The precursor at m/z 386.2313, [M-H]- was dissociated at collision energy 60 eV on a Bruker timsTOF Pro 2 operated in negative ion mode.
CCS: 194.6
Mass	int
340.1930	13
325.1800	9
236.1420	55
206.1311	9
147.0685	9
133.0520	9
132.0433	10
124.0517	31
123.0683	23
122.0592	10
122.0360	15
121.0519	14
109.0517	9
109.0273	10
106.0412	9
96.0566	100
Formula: C19H29N7O2
Groups: aniline nitrogen, morpholine, pyrimidine
Smiles: Cc1n[nH]c(C2CN(c3cc(NC4CCCOC4C(C)C)ncn3)CCO2)n1
Name: 6-[2-(3-methyl-1H-1,2,4-triazol-5-yl)morpholin-4-yl]-N-[2-(propan-2-yl)oxan-3-yl]pyrimidin-4-amine
